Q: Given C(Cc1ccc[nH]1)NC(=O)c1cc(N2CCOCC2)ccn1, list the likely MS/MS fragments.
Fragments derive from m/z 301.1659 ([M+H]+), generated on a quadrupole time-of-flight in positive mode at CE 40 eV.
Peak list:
93.057:2[C6H7N+] 94.066:50[C6H8N+] 163.087:100[C9H11N2O+] 181.097:3 191.082:5[C10H11N2O2+] 208.108:15[C10H14N3O2+] 220.109:8[C11H14N3O2+]
Collision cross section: 170.5
